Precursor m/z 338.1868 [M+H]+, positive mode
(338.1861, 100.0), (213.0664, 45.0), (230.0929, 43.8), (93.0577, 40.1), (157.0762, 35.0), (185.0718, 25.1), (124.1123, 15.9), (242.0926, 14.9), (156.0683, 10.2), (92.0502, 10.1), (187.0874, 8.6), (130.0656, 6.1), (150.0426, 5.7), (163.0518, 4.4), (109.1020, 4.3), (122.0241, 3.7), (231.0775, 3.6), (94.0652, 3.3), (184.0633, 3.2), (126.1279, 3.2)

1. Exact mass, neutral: 337.1790
2. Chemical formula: C20H23N3O2
3. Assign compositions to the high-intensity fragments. 230.0929 C12H12N3O2+, 213.0664 C12H9N2O2+, 185.0718 C11H9N2O+, 157.0762 C10H9N2+, 93.0577 C6H7N+
4. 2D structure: O=C(NC1CC12CCCCC2)c1ncccc1OCc1ccncc1
5. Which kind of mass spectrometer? Bruker timsTOF Pro 2
6. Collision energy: 20/40/60 eV combined
7. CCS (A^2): 186.5
